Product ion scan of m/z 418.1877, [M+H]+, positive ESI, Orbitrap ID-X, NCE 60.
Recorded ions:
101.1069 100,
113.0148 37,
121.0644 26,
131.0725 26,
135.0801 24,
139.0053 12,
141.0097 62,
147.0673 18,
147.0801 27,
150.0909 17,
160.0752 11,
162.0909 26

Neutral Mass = 417.1819
Precursor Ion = C22H29ClN3O3+
Fragments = 162.0909 C10H12NO+, 147.0801 C10H11O+, 141.0097 C7H6ClO+, 135.0801 C9H11O+, 131.0725 C9H9N+, 121.0644 C8H9O+, 113.0148 C6H6Cl+, 101.1069 C5H13N2+
Formula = C22H28ClN3O3
Rdbe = 10
Groups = amide, methoxy, tertiary amine, benzene ring, piperazine, aryl chloride
Smiles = COc1ccc(C(CNC(=O)COc2ccc(Cl)cc2)N2CCN(C)CC2)cc1
